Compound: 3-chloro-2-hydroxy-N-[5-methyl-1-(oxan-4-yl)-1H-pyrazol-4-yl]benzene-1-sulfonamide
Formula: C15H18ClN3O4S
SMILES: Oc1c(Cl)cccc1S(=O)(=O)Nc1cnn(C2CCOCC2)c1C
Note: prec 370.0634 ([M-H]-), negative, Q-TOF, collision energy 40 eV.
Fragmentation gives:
125.9880 / 430
141.9828 / 1000
189.9502 / 118
190.9575 / 115 [C6H4ClO3S-]
370.0629 / 115 [C15H17ClN3O4S-]
CCS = 182.2
